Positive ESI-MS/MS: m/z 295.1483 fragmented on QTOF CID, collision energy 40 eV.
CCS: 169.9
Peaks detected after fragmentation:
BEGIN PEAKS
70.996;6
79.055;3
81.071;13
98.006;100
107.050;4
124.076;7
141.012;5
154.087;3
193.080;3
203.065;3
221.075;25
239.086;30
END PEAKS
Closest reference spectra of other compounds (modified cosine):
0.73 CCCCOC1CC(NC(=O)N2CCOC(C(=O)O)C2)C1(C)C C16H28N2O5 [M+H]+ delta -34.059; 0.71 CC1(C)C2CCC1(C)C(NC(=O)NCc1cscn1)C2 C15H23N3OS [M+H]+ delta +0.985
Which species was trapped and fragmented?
[M+H]+
Possible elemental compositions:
C23H18 (+0.6 ppm), C15H22N2O2S (+2.8 ppm), C20H19FO (-3.3 ppm); 24 CHNOPSFCl formulas within 10 ppm
Molecular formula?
C15H22N2O2S
Which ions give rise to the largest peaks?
239.086 C11H15N2O2S+, 221.075 C11H13N2OS+, 124.076 C7H10NO+, 98.006 C4H4NS+, 81.071 C6H9+
SMILES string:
CC(C)(C)OC(=O)C1CC2CCC1N2Cc1cscn1
